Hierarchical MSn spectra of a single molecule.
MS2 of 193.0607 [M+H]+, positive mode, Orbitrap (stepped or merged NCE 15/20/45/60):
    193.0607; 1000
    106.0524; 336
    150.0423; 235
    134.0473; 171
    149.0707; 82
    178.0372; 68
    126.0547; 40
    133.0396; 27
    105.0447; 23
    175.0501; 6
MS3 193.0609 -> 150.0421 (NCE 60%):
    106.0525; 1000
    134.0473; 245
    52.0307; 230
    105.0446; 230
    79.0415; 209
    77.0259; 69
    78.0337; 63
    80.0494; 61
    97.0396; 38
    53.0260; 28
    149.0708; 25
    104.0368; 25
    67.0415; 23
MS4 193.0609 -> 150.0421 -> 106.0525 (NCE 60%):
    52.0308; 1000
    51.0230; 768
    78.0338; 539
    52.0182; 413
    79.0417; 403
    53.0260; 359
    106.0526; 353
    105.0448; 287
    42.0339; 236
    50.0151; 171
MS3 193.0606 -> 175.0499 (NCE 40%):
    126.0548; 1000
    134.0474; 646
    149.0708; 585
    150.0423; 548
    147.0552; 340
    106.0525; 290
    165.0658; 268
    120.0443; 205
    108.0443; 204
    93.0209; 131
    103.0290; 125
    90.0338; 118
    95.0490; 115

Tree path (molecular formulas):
C9H9N2O3+ -(C2H3O)-> C7H6N2O2+ -(CO2)-> C6H6N2+
C9H9N2O3+ -(H2O)-> C9H7N2O2+
Which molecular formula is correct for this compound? C9H8N2O3
Which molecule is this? 7-METHOXYIMIDAZO[1,2-A]PYRIDINE-3-CARBOXYLIC ACID
Can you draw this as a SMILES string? COc1ccn2c(C(=O)O)cnc2c1
